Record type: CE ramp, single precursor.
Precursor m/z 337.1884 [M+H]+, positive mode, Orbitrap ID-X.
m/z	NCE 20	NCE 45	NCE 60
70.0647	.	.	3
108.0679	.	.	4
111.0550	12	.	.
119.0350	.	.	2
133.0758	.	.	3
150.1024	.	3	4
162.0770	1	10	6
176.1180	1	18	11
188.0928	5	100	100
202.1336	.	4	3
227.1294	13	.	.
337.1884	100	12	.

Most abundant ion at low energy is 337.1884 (C17H21N8+); at high energy it is 188.0928 (C9H10N5+).
Fragments	188.0928 C9H10N5+, 176.1180 C10H14N3+
Formula	C17H20N8
Smiles	Cc1cc(N2CCN(c3ncnc4[nH]ncc34)CC2)nc(C2CC2)n1
